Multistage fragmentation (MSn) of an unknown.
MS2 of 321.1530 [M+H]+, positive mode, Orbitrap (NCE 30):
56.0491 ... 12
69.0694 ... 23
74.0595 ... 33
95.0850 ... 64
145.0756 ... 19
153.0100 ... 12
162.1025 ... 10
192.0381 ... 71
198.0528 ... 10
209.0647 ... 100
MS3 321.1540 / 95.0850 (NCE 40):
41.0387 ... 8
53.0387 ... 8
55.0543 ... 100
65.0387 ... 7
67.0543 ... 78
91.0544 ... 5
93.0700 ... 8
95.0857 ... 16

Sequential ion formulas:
C13H20F3N4O2+, minus C6H9F3N4O2 gives C7H11+
1. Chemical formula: C13H19F3N4O2
2. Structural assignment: N(C(=O)NC1CCOC(C)(C)C1)c1ccn(CC(F)(F)F)n1
